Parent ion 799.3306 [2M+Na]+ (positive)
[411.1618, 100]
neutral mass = 388.1711
formula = C20H22F2N4O2
instrument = Bruker timsTOF Pro 2
collision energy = 20 eV
ccs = 288.3
